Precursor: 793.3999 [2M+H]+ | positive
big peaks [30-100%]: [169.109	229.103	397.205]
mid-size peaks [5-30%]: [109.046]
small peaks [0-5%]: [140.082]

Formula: C22H25FN4O2
Fragments: 229.103 C15H14FO+
Rdbe: 12
Smiles: CC(NCc1nnc2n1CCOCC2)c1ccc(OCc2ccc(F)cc2)cc1
Instrument: Bruker timsTOF Pro 2
Collision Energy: 40 eV
Ccs: 271.1
